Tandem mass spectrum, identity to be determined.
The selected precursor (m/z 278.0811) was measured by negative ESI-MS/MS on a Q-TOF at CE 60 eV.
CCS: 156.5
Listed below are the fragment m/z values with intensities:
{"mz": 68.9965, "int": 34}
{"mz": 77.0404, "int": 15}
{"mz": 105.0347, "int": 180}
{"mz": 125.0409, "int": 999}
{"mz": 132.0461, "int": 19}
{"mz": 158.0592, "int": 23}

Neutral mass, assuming [M-H]-: 278.0811 + 1.0073 = 279.0884 Da.
31 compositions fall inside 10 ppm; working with C12H13F4NO2 (+0.5 ppm; RDBE 5).
Fragment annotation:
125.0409 C7H6FO-, loss of C5H6F3NO
105.0347 C7H5O-, loss of C5H7F4NO
68.9965 CF3-, loss of C11H12FNO2
Cleavage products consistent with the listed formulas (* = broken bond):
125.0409 *Oc1cc(C)ccc1F
105.0347 *Oc1cc(C)ccc1*
68.9965 *C(F)(F)F
Conclusion: 2-(2-fluoro-5-methylphenoxy)-N-(2,2,2-trifluoroethyl)propanamide, C12H13F4NO2, Cc1ccc(F)c(OC(C)C(=O)NCC(F)(F)F)c1.
